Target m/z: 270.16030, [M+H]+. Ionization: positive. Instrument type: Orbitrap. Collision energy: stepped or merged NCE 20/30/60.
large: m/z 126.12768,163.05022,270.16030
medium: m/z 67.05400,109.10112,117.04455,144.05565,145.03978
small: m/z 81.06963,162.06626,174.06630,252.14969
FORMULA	C16H19N3O
FRAGMENTS	126.12768 C8H16N+; 117.04455 C7H5N2+; 67.05400 C5H7+
SMILES	O=C(c1c[nH]c2cccnc12)N1CCCC1C1CCC1
